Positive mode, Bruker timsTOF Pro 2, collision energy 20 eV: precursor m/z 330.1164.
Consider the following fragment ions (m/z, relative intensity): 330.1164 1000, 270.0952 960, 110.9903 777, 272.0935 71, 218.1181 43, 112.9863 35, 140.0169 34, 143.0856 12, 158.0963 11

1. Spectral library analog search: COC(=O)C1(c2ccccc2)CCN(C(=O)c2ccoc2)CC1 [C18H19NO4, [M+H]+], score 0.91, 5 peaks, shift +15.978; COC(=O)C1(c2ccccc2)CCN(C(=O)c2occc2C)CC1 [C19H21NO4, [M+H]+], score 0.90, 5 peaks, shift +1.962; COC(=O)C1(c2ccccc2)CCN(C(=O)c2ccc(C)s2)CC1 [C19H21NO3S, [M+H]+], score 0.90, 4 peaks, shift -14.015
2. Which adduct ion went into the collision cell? [M+H]+
3. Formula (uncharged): C18H19NO3S
4. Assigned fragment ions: 270.0952 C16H16NOS+; 218.1181 C13H16NO2+; 140.0169 C6H6NOS+; 110.9903 C5H3OS+
5. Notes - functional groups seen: ester; amide; methoxy; benzene ring; piperidine; thiophene
6. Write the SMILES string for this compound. COC(=O)C1(c2ccccc2)CCN(C(=O)c2ccsc2)CC1
7. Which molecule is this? methyl 4-phenyl-1-(thiophene-3-carbonyl)piperidine-4-carboxylate
